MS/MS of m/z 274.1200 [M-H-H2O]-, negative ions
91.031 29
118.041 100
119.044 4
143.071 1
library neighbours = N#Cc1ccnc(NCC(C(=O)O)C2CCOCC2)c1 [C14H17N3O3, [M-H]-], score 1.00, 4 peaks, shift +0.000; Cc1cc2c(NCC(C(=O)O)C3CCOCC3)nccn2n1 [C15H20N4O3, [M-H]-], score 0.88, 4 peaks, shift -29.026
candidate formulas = C14H19N3O4 (+1.0 ppm), C17H18F3N (-4.4 ppm), C12H24NO5P (-4.7 ppm), C12H24FN3S2 (-5.9 ppm), C12H18F3N3O2 (+9.3 ppm); 20 CHNOPSFCl formulas within 10 ppm
formula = C14H19N3O4
precursor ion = C14H16N3O3-
smiles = COc1ccc(NC(=O)CN2CCCCC(O)C2=O)cn1
name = 2-(3-hydroxy-2-oxoazepan-1-yl)-N-(6-methoxypyridin-3-yl)acetamide
instrument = Bruker timsTOF Pro 2
collision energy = 40 eV
ccs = 168.2
